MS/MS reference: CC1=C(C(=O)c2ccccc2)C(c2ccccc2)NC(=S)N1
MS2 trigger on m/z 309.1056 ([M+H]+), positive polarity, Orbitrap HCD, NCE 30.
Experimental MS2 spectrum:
mz,intensity,formula
250.1227,34,C17H16NO+
233.0962,7,C17H13O+
172.0757,3,C11H10NO+
167.0854,100,
129.0698,3,C10H9+
105.0334,19,C7H5O+
